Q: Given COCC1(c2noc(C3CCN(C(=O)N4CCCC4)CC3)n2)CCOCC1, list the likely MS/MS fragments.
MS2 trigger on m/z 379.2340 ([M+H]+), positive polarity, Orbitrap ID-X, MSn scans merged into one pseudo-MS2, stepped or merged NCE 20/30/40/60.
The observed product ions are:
mz 55.018 intensity 3 C3H3O+, mz 55.054 intensity 100 C4H7+, mz 56.013 intensity 60 C2H2NO+,
mz 56.049 intensity 15 C3H6N+, mz 58.029 intensity 4 C2H4NO+, mz 67.054 intensity 4 C5H7+,
mz 70.065 intensity 3 C4H8N+, mz 82.029 intensity 3 C4H4NO+, mz 84.081 intensity 30 C5H10N+,
mz 94.065 intensity 2 C6H8N+, mz 98.060 intensity 41 C5H8NO+, mz 112.076 intensity 27 C6H10NO+,
mz 140.070 intensity 9, mz 158.081 intensity 20, mz 209.128 intensity 3 C11H17N2O2+,
mz 379.234 intensity 7 C19H31N4O4+
